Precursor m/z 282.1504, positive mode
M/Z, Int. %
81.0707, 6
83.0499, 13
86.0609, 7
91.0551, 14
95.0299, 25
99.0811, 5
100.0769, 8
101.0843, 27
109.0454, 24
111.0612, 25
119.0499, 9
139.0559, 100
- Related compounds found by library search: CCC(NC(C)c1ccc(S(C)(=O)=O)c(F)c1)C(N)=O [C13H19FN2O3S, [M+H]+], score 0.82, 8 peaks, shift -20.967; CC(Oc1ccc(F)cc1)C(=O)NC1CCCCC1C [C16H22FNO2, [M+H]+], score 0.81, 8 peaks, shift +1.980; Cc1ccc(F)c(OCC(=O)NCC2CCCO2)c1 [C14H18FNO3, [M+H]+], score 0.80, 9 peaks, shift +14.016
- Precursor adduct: [M+H]+
- Theoretical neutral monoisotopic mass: 281.1427
- Possible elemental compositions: C15H20FNO3 (+1.4 ppm), C10H21ClFN5O (+4.5 ppm), C13H20ClN5 (+8.5 ppm); 16 CHNOPSFCl formulas within 10 ppm
- Formula: C15H20FNO3
- Substructure-indicative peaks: 109.0454 = fluorobenzyl
- What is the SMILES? CC(Oc1cccc(F)c1)C(=O)NC(C)C1CCOC1
- Which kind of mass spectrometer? Bruker timsTOF Pro 2
- Which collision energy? 40 eV
- Collision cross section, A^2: 165.7
